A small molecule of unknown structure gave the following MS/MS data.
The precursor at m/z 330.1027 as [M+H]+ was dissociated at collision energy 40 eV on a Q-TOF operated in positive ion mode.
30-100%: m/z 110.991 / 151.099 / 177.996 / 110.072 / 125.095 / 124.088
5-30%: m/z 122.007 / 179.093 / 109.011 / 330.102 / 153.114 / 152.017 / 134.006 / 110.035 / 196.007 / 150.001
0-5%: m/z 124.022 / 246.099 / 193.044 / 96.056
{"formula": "C15H15N5O2S", "smiles": "CCc1nnc2n1CCN(C(=O)c1cc(-c3cccs3)on1)C2", "name": "3-{3-ethyl-5H,6H,7H,8H-[1,2,4]triazolo[4,3-a]pyrazine-7-carbonyl}-5-(thiophen-2-yl)-1,2-oxazole"}
